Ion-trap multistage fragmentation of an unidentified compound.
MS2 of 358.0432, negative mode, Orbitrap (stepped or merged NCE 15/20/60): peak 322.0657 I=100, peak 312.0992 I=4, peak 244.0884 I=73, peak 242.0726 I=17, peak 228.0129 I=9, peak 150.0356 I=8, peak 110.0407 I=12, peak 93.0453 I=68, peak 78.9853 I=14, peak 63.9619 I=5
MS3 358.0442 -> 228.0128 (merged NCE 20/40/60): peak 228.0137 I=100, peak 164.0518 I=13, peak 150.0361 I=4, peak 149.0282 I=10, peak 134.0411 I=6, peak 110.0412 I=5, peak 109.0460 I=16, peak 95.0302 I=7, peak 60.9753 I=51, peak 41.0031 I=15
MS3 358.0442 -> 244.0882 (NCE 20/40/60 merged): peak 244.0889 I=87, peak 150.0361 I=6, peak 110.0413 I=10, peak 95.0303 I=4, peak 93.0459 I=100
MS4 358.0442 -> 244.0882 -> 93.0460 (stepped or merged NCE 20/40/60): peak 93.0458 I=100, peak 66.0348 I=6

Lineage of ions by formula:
C14H14ClFN3O3S- -(CH3ClO2S)-> C13H11FN3O- -(C8H6FNO)-> C5H5N2-
ADDUCT	[M+Cl]-
FORMULA	C14H14FN3O3S
NAME	2-[3-fluoro(methylsulfonyl)anilino]-N-(3-pyridinyl)acetamide
SMILES	CS(=O)(=O)N(CC(=O)Nc1cccnc1)c1cccc(F)c1
